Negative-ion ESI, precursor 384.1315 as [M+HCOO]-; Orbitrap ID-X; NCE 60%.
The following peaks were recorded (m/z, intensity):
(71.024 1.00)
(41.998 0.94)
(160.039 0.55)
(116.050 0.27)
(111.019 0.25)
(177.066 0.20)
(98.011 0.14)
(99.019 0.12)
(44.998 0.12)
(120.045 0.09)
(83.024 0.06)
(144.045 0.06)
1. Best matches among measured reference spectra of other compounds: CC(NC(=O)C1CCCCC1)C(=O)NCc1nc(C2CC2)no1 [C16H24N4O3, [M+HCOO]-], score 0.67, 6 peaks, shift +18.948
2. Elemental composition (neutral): C17H17N5O3
3. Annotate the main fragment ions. 83.024 C3H3N2O-; 41.998 CNO-
4. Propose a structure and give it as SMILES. Cn1cccc1-c1noc(CNC(=O)CNC(=O)c2ccccc2)n1
